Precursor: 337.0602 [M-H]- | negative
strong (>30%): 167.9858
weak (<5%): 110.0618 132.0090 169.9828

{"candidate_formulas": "C15H15ClN2O5 (+1.6 ppm), C12H19Cl2F3O3 (+3.4 ppm), C9H16F2O11 (+4.2 ppm); 109 CHNOPSFCl formulas within 10 ppm", "formula": "C15H15ClN2O5", "fragments": "167.9858 C7H3ClNO2-", "groups": "carboxylic acid; amide; nitrile; benzene ring; aryl chloride", "smiles": "C(=O)(Nc1ccc(OCC(=O)O)c(Cl)c1)C1(C#N)CCOCC1", "name": "2-[2-chloro-4-(4-cyanooxane-4-amido)phenoxy]acetic acid", "instrument": "Bruker timsTOF Pro 2", "collision_energy": "40 eV", "ccs": "179.6"}
